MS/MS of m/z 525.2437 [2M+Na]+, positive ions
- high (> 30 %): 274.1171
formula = C12H17N3O3
instrument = Bruker timsTOF Pro 2
collision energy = 20 eV
ccs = 218.6
